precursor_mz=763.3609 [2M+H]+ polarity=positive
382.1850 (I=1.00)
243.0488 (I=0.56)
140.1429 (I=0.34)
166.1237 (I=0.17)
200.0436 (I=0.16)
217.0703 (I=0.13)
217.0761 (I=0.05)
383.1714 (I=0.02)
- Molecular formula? C18H22F3N5O
- Fragment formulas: 382.1850 C18H23F3N5O+; 243.0488 C9H6F3N4O+; 140.1429 C9H18N+
- Anyone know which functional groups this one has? urea; pyridine; pyrrolidine; trifluoromethyl
- Structural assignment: c1(C(F)(F)F)ccc2nnc(CNC(=O)N3CCCC34CCCCC4)n2c1
- Which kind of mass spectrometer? Bruker timsTOF Pro 2
- Which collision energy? 60 eV
- CCS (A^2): 274.2
